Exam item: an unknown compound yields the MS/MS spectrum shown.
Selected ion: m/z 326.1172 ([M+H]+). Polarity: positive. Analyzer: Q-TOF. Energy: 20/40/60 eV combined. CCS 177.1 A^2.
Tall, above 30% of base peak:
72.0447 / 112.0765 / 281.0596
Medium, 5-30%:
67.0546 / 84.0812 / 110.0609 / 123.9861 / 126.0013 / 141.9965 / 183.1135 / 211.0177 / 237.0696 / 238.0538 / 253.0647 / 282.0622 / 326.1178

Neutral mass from [M+H]+: 326.1172 - 1.0073 = 325.1099 Da.
Note: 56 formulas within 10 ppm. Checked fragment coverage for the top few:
C14H19N3O4S +0.9 ppm, 96%
C12H21F2N3OS2 +1.6 ppm, 82%
C13H21ClFNO5 +2.1 ppm, 78%
C9H20ClN7O2S +3.5 ppm, 93%
C11H17F2N3O6 +4.3 ppm, 86%
Tied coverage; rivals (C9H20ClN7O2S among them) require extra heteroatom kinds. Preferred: C14H19N3O4S, +0.9 ppm, RDBE 7.
My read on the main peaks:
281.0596 C12H13N2O4S+, loss of dimethylamine or ethylamine (C2H7N)
253.0647 C11H13N2O3S+, loss of C3H7NO
238.0538 C11H12NO3S+, loss of C3H8N2O
237.0696 C11H13N2O2S+, loss of C3H7NO2
126.0013 C5H4NOS+, loss of C9H16N2O3
112.0765 C6H10NO+, loss of C8H10N2O3S
110.0609 C6H8NO+, loss of C8H12N2O3S
84.0812 C5H10N+, loss of C9H10N2O4S; tetrahydropyridinium (piperidine type)
72.0447 C3H6NO+, loss of C11H14N2O3S
Substructure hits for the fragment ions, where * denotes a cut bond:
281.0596 *C(=O)N1CCC(C(=O)Nc2cc(C(=O)O)cs2)CC1
253.0647 *N1CCC(C(=O)Nc2cc(C(=O)O)cs2)CC1
238.0538 *CCC(CC*)C(=O)Nc1cc(C(=O)O)cs1
84.0812 *C1CCN(*)CC1
What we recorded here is 5-[1-(dimethylcarbamoyl)piperidine-4-amido]thiophene-3-carboxylic acid, with formula C14H19N3O4S and SMILES CN(C)C(=O)N1CCC(C(=O)Nc2cc(C(=O)O)cs2)CC1.
